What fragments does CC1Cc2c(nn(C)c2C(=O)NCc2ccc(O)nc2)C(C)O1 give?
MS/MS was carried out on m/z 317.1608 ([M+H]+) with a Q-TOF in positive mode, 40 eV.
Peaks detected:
108.045	100
149.071	47
210.124	39
192.114	38
121.076	36
175.087	32
149.108	29
147.092	17
123.092	16
80.049	16
166.099	15
165.103	8
Ion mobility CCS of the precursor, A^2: 180.4
